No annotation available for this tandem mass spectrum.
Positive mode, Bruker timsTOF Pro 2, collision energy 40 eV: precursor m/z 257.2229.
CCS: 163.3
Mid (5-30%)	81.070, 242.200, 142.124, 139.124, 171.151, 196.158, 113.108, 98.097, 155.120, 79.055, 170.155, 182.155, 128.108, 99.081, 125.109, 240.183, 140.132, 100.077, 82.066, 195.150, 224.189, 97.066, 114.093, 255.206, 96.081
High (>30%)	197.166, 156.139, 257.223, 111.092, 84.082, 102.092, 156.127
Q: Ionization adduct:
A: [M+H]+
Q: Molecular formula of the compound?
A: C14H28N2O2
Q: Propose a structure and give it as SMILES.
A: CC(O)CN1CCN(CC2CCCCO2)CC1C
